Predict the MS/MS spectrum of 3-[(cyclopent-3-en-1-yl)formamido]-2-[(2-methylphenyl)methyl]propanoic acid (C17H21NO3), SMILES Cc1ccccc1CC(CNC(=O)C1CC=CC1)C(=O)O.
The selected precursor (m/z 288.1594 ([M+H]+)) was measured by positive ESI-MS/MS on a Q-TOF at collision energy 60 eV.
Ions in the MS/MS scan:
# Strong (30-100%)
116.063, 115.055, 91.055
# Medium (5-30%)
131.087, 129.070, 128.063, 105.071, 67.055
